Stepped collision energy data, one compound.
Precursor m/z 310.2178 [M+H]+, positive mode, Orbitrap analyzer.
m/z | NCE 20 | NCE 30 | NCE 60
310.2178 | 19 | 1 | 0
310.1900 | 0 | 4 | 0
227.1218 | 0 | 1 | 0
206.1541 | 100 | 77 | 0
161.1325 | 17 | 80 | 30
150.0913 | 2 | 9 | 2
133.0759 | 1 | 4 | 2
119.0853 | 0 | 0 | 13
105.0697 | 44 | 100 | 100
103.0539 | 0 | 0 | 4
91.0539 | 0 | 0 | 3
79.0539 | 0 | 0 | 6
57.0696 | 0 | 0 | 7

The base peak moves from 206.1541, C13H20NO+, at the lowest energy to 105.0697, C8H9+, at the highest.
Question: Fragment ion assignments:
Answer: 206.1541 C13H20NO+; 161.1325 C12H17+; 119.0853 C9H11+; 105.0697 C8H9+
Question: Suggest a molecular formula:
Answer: C21H27NO
Question: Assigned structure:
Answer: CC(C)Cc1ccc(C(C)C(=O)NC(C)c2ccccc2)cc1
